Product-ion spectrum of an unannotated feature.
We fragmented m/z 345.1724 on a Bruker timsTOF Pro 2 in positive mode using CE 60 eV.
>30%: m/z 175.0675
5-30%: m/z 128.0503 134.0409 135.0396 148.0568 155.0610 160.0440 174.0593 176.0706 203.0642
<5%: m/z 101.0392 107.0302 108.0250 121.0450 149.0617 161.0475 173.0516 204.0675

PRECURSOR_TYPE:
[M+H]+
Best-fit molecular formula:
C18H21FN4O2
SMILES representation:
Fc1cc(C(=O)N2CC3OCCN(C)C3C2)c2nc(C)c(C)nc2c1
